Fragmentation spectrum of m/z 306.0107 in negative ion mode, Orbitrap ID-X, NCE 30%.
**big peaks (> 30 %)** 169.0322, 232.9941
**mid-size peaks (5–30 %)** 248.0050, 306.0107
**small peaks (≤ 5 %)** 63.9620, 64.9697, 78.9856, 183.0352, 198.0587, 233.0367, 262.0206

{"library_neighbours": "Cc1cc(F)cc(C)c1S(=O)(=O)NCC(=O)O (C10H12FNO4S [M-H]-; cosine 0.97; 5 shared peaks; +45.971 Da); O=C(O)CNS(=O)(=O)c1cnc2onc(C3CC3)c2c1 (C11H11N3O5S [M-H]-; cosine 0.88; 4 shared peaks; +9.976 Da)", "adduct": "[M-H]-", "formula": "C10H13NO6S2", "fragments": "248.0050 C8H10NO4S2-, 232.9941 C8H9O4S2-, 169.0322 C8H9O2S-, 78.9856 CH3O2S-", "smiles": "C(NS(=O)(=O)c1cc(S(C)(=O)=O)ccc1C)C(=O)O"}
